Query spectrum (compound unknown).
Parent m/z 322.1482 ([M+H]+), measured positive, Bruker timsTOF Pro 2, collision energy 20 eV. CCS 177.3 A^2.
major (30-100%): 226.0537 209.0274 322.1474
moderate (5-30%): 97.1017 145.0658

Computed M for [M+H]+: 322.1482 - 1.0073 = 321.1409
Accurate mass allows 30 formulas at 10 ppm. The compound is C17H23NO3S (+3.3 ppm, 7 rings plus double bonds).
Annotated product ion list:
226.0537 C10H12NO3S+, loss of C7H12
209.0274 C10H9O3S+, loss of C7H15N
145.0658 C10H9O+, loss of C7H15NO2S
97.1017 C7H13+, loss of C10H11NO3S
Structural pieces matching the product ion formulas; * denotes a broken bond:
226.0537 *NC(=O)C1Cc2cc(C)ccc2S1(=O)=O
209.0274 *C(=O)C1Cc2cc(C)ccc2S1(=O)=O
97.1017 *CC1(CC)CCC1
Verdict: C(C)C1(CNC(=O)C2Cc3cc(C)ccc3S2(=O)=O)CCC1 (formula C17H23NO3S).
Similar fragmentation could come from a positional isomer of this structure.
